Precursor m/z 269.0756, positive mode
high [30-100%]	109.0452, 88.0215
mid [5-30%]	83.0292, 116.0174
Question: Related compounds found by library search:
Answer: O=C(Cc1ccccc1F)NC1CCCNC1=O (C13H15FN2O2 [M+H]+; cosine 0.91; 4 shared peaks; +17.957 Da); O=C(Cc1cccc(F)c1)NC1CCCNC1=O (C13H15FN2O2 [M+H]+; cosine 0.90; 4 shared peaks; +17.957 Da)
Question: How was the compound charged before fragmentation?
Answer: [M+H]+
Question: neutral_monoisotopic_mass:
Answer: 268.0682
Question: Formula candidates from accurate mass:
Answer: C6H12F4N2O5 (+0.3 ppm), C12H13FN2O2S (+0.5 ppm), C17H10F2O (-6.1 ppm), C14H14ClFO2 (+6.3 ppm); 30 CHNOPSFCl formulas within 10 ppm
Question: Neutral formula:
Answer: C12H13FN2O2S
Question: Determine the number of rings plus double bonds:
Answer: 7
Question: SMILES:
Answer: O=C(CN1CSCC1=O)NCc1cccc(F)c1
Question: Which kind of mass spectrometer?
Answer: Bruker timsTOF Pro 2
Question: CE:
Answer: 60 eV
Question: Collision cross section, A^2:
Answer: 162.7
